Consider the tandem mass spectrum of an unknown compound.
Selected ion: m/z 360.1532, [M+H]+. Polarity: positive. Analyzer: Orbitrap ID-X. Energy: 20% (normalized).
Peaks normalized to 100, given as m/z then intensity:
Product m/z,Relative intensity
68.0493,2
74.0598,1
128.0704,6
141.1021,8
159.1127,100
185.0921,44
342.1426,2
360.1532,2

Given [M+H]+, one obtains M = 360.1532 - 1.0073 = 359.1459 Da.
Elemental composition C16H20F3N3O3 (+0.7 ppm, RDBE 7), picked from 36 formulas within 5 ppm.
Breaking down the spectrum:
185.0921 C8H13N2O3+, loss of C8H8F3N
159.1127 C7H15N2O2+, loss of C9H6F3NO
141.1021 C7H13N2O+, loss of C9H8F3NO2
128.0704 C6H10NO2+, loss of C10H11F3N2O
Substructure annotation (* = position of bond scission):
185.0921 *C(=O)N1CC(O)C(CC(=O)NC)C1
159.1127 *N1CC(O)C(CC(=O)NC)C1
141.1021 *C1CN(*)CC1CC(=O)NC
All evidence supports C16H20F3N3O3 with the connectivity CNC(=O)CC1CN(C(=O)NCc2cccc(C(F)(F)F)c2)CC1O.
